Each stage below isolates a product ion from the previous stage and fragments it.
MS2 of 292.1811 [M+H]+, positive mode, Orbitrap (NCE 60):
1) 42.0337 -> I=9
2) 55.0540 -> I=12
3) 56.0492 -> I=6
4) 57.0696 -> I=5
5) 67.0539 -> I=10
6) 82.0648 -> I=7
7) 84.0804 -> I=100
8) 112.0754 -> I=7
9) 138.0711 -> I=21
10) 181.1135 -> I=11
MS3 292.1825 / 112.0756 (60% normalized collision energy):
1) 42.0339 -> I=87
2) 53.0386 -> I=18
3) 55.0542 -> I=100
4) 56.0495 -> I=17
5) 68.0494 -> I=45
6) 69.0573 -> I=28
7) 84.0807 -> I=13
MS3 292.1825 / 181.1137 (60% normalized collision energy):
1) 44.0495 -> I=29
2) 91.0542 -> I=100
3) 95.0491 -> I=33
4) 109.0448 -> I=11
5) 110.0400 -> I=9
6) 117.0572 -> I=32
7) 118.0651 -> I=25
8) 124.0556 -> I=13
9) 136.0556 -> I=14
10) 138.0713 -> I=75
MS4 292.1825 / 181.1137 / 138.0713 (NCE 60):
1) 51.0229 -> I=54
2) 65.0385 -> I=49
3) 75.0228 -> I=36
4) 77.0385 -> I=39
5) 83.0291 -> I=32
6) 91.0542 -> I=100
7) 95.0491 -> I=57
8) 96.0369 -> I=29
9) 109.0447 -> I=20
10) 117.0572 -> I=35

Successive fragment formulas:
C16H23FN3O+, minus C10H13FN2 gives C6H10NO+
C16H23FN3O+, minus C6H9NO gives C10H14FN2+, minus C2H5N gives C8H9FN+
- Give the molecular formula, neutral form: C16H22FN3O
- Annotated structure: CC1(C(=O)N2CCN(c3ccccc3F)CC2)CCNC1
